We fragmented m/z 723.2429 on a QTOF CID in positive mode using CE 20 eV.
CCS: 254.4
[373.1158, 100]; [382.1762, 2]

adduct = [2M+Na]+
formula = C20H18N2O4
precursor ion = C40H36N4NaO8+
